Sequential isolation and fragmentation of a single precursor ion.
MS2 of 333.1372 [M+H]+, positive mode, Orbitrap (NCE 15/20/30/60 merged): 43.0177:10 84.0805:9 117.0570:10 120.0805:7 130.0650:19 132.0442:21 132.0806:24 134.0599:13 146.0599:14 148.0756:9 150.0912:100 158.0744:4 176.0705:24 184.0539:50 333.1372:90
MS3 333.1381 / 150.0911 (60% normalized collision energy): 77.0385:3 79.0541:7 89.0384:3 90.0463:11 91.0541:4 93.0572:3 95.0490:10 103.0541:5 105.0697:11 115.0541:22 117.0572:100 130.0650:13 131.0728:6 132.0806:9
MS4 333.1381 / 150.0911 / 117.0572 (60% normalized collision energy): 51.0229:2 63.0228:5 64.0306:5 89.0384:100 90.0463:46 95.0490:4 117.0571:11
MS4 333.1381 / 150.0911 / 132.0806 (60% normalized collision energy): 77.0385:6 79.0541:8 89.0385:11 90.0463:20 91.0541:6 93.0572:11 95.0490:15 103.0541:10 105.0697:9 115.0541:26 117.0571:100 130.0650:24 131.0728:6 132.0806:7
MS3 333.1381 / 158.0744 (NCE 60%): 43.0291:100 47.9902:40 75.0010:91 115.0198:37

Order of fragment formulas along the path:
C16H21N4O2S+, minus C7H9N3OS gives C9H12NO+, minus CH5O gives C8H7N+
C16H21N4O2S+, minus C7H9N3OS gives C9H12NO+, minus H2O gives C9H10N+
C16H21N4O2S+, minus C10H9NO2 gives C6H12N3S+
Formula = C16H20N4O2S
Smiles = CCCCc1nnc(NC(=O)N2CC(CO)c3ccccc32)s1
